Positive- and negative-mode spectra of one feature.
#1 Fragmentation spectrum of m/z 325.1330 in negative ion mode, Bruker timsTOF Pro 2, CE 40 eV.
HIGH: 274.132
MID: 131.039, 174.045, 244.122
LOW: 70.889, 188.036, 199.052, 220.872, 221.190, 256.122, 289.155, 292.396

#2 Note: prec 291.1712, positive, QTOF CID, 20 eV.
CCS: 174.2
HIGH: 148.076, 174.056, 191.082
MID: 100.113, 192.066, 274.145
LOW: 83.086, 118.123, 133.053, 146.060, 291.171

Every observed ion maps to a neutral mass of 290.1636 from 325.1330 as [M+Cl]-; 290.1639 from 291.1712 as [M+H]+.
formula	C16H22N2O3
fragments	from the [M+Cl]- precursor, 274.132 C15H18N2O3-, 244.122 C14H16N2O2-
smiles	CCCC(C)(CO)NC(=O)c1cc2cc(OC)ccc2[nH]1
